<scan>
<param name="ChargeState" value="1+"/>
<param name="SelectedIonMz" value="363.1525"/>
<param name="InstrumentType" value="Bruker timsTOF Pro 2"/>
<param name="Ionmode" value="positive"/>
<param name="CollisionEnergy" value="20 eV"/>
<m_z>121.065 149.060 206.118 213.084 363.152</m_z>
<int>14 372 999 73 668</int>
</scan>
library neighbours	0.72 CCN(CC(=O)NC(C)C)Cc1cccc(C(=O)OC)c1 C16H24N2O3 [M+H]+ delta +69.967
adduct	[M+H]+
formula	C19H20F2N2O3
smiles	CCN(CC(=O)Nc1c(F)cccc1F)Cc1ccc(C(=O)OC)cc1
